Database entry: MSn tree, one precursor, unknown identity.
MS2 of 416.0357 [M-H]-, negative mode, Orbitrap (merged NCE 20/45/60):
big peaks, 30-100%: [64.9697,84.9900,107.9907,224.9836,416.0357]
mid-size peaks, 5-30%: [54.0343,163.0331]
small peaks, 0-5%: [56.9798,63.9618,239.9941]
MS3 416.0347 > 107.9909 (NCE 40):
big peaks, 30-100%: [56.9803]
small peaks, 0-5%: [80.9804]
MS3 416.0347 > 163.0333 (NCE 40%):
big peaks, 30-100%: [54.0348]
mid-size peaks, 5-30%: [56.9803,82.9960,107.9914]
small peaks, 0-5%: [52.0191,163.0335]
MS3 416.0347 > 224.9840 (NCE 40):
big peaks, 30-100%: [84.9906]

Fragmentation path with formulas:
C16H13F3N3O3S2- -(C11H11F3N2O3S)-> C5H2NS-
C16H13F3N3O3S2- -(C8H6F3NO3S)-> C8H7N2S-
C16H13F3N3O3S2- -(C9H9N3S)-> C7H4F3O3S-
1. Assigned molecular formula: C16H14F3N3O3S2
2. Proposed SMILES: FC(F)(F)Oc1ccc(S(=O)(=O)NCc2cc(-c3cccs3)nn2C)cc1
